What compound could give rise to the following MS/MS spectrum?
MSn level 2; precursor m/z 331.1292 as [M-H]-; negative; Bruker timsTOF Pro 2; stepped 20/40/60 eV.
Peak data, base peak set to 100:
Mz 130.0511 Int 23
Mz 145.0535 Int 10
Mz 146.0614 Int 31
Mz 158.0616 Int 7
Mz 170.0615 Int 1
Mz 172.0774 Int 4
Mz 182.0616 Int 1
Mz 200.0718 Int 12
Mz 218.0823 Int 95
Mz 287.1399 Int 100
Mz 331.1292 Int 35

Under [M-H]-, neutral M equals 331.1292 + 1.0073 = 332.1365 Da.
Accurate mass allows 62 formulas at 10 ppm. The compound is C17H20N2O5 (-2.2 ppm, 9 rings plus double bonds).
Explaining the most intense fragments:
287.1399 C16H19N2O3-, loss of carbon dioxide (CO2)
218.0823 C12H12NO3-, loss of C5H7NO2
200.0718 C12H10NO2-, loss of C5H9NO3
172.0774 C11H10NO-, loss of C6H9NO4
158.0616 C10H8NO-, loss of C7H11NO4
146.0614 C9H8NO-, loss of C8H11NO4
145.0535 C9H7NO-, loss of C8H12NO4
130.0511 C5H8NO3-, loss of C12H11NO2
Substructure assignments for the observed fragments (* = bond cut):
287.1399 *C1COCCN1C(=O)CCCc1ccc2c(c1)CC(=O)N2
200.0718 *C(=O)CCCc1ccc2c(c1)CC(=O)N2
172.0774 *CCCc1ccc2c(c1)CC(=O)N2
158.0616 *CCc1ccc2c(c1)CC(=O)N2
Everything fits O=C1Cc2cc(CCCC(=O)N3CCOCC3C(=O)O)ccc2N1, a C17H20N2O5 molecule.
